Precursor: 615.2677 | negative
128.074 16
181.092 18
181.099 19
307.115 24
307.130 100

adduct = [2M-H]-
neutral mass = 308.1372
formula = C15H20N2O5
precursor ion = C30H39N4O10-
rdbe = 7
name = 1-{2-[N-methyl-1-(3-methylfuran-2-yl)formamido]acetyl}piperidine-3-carboxylic acid
smiles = N(C)(CC(=O)N1CCCC(C(=O)O)C1)C(=O)c1occc1C
instrument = Bruker timsTOF Pro 2
collision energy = 20/40/60 eV combined
ccs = 242.9
